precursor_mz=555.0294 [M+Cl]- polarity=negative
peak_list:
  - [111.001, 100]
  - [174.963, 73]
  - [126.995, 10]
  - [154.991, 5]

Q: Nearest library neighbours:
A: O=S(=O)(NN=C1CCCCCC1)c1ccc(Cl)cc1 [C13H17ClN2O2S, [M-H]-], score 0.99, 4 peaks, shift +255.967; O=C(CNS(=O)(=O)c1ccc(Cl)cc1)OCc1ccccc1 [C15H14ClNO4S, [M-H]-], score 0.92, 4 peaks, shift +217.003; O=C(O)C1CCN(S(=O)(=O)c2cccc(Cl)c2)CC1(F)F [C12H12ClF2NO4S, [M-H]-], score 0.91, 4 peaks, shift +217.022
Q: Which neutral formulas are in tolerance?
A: C13H17F5N2O14 (0.0 ppm), C20H17ClF4N4O4S (+0.9 ppm), C22H12N6O10 (-2.9 ppm), C16H23Cl2F5N2O5S (-4.8 ppm), C17H17F5N2O9S (+4.8 ppm); 335 CHNOPSFCl formulas within 5 ppm
Q: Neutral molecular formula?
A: C20H17ClF4N4O4S
Q: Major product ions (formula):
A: 174.963 C6H4ClO2S-; 111.001 C6H4Cl-
Q: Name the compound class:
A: Oxadiazoles
Q: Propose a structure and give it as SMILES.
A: NC(=O)C(CCC(F)(F)F)N(Cc1ccc(-c2ncon2)cc1F)S(=O)(=O)c1ccc(Cl)cc1
Q: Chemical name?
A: Avagacestat
Q: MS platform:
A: Orbitrap ID-X
Q: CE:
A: 60% (normalized)
